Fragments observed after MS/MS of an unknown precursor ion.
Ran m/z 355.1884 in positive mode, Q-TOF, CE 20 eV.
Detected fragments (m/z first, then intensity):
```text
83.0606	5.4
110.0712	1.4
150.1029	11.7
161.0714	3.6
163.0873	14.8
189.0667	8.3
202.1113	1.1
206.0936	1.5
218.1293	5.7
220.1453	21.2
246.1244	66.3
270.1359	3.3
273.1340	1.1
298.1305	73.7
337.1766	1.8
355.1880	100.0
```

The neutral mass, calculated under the [M+H]+ assumption, is 355.1884 - 1.0073 = 354.1811 Da.
Formula: C18H22N6O2, +2.0 ppm, RDBE 11 (one of 51 candidates at 10 ppm).
Key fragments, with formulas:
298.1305 C15H16N5O2+, loss of C3H7N
246.1244 C13H16N3O2+, loss of C5H7N3
220.1453 C12H18N3O+, loss of C6H5N3O
218.1293 C12H16N3O+, loss of C6H7N3O
189.0667 C10H9N2O2+, loss of C8H14N4
163.0873 C9H11N2O+, loss of C9H12N4O
150.1029 C8H12N3+, loss of C10H11N3O2
ID: Cc1ncc(NC(=O)C2CCC(=O)N(C3CC3)C2c2nccn2C)cn1  FORMULA: C18H22N6O2
